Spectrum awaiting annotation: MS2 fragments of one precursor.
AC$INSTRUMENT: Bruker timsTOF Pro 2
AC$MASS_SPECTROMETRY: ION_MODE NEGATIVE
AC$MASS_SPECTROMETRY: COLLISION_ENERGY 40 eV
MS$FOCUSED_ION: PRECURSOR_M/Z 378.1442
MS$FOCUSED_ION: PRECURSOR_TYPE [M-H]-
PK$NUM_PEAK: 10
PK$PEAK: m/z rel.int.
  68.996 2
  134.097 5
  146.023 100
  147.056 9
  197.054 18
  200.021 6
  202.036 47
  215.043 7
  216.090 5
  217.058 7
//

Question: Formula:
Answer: C19H20F3N3O2
Question: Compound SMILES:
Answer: Cc1cc(C)c(NC(=O)CN(C)C(=O)c2ccc(C(F)(F)F)nc2)c(C)c1
Question: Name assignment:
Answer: 2-{N-methyl-1-[6-(trifluoromethyl)pyridin-3-yl]formamido}-N-(2,4,6-trimethylphenyl)acetamide
